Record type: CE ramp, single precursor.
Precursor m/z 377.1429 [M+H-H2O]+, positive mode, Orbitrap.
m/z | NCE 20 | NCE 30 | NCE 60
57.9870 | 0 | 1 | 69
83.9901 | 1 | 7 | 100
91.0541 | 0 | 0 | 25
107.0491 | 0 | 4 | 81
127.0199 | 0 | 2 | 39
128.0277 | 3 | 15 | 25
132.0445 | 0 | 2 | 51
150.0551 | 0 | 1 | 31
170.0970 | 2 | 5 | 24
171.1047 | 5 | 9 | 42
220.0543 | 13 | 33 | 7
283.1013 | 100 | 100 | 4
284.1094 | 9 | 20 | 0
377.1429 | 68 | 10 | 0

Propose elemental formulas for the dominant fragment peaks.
283.1013 C15H15N4S+, 220.0543 C10H10N3OS+, 128.0277 C4H6N3S+, 127.0199 C4H5N3S+, 107.0491 C7H7O+, 91.0541 C7H7+, 57.9870 C2H2S+
Based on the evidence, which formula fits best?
C21H22N4O2S
Best-matching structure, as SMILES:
Nn1c(COc2ccccc2)nnc1SCC(=O)c1ccc2c(c1)CCCC2
